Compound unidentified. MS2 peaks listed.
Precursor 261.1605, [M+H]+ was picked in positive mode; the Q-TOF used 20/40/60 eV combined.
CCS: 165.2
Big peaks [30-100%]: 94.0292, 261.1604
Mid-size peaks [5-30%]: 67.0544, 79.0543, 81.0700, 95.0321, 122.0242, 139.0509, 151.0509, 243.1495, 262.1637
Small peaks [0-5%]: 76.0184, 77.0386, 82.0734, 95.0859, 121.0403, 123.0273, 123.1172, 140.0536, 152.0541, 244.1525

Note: [M+H]+ assumed; M = 261.1605 - 1.0073 = 260.1532 Da.
Filtering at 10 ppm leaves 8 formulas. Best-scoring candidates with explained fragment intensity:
C8H20N8S +0.2 ppm, 32%
C15H20N2O2 +2.9 ppm, 86%
C10H21ClN6 +6.2 ppm, 58%
C8H17FN8O +8.8 ppm, 58%
Assigning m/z 243.1495 as C15H19N2O+ works for C15H20N2O2; the same peak has no subformula in C10H21ClN6.
Assigned: C15H20N2O2; ppm error +2.9; rings + double bonds 7.
Assigned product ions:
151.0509 C7H7N2O2+, loss of C8H14
139.0509 C6H7N2O2+, loss of C9H14
122.0242 C6H4NO2+, loss of C9H17N
94.0292 C5H4NO+, loss of C10H17NO
81.0700 C6H9+, loss of C9H12N2O2
Parts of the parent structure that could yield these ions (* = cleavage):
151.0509 *CN(*)C(=O)c1cc(O)ccn1
139.0509 *N(*)C(=O)c1cc(O)ccn1
122.0242 *C(=O)c1cc(O)ccn1
94.0292 *c1cc(O)ccn1
Confirmed: O=C(c1cc(O)ccn1)N1CCCC1C1CCCC1 (C15H20N2O2).
